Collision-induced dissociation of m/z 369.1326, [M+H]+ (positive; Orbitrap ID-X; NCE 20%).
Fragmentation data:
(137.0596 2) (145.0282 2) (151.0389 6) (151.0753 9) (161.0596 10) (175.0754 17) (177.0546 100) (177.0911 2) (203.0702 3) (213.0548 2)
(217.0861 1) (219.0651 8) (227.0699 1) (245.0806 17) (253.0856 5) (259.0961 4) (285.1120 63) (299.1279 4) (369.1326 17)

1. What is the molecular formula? C21H20O6
2. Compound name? (1E,4Z,6E)-5-hydroxy-1,7-bis(4-hydroxy-3-methoxyphenyl)hepta-1,4,6-trien-3-one
3. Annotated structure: COc1cc(C=CC(=O)C=C(O)C=Cc2ccc(O)c(OC)c2)ccc1O
